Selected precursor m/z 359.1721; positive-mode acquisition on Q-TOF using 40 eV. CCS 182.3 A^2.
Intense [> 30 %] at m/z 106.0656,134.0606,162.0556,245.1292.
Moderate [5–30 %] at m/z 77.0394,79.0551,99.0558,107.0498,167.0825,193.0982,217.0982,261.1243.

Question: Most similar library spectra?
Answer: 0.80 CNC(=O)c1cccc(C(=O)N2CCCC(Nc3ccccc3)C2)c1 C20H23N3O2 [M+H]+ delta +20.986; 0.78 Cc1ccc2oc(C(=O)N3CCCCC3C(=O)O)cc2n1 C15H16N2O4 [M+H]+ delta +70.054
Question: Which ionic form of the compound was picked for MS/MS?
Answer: [M+H]+
Question: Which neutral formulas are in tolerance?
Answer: C17H30Cl2F2O (+1.8 ppm), C18H22N4O4 (+2.0 ppm), C19H23FN4S (+5.8 ppm), C15H32ClFN2S2 (-8.7 ppm); 63 CHNOPSFCl formulas within 10 ppm
Question: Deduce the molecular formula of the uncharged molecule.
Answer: C18H22N4O4
Question: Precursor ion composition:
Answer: C18H23N4O4+
Question: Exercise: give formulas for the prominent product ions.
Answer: 245.1292 C14H17N2O2+, 162.0556 C9H8NO2+, 134.0606 C8H8NO+
Question: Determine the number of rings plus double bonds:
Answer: 10
Question: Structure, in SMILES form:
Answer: CN(C(=O)c1cc(C2CC2)[nH]c(=O)c1)C1COCC1Oc1cnn(C)c1
